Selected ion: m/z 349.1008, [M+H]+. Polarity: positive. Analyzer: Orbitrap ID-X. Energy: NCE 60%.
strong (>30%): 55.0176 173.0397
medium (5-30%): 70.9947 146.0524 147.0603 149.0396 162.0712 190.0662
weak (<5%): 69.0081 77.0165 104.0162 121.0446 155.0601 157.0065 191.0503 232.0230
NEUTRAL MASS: 348.0944
FRAGMENTS: 173.0397 C11H6FO+; 149.0396 C9H6FO+; 55.0176 C3H3O+
FORMULA: C17H17FN2O3S
RDBE: 10
SMILES: c1cc(F)cc(C2C(C(=O)OCC)=C(C)N=C3SCCC(=O)N32)c1
